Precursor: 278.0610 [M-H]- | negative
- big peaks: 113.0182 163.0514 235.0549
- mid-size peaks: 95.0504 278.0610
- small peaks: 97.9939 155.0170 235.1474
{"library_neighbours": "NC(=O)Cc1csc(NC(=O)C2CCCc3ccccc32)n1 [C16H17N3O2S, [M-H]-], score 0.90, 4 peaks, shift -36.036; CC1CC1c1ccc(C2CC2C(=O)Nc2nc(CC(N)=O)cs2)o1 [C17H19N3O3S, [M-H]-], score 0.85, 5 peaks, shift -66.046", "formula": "C12H13N3O3S", "precursor_ion": "C12H12N3O3S-", "fragments": "235.0549 C11H11N2O2S-, 113.0182 C4H5N2S-, 95.0504 C6H7O-", "name": "N-[4-(carbamoylmethyl)-1,3-thiazol-2-yl]-3-(furan-2-yl)propanamide", "smiles": "NC(=O)Cc1csc(NC(=O)CCc2ccco2)n1", "instrument": "Bruker timsTOF Pro 2", "collision_energy": "stepped 20/40/60 eV", "ccs": "167.2"}
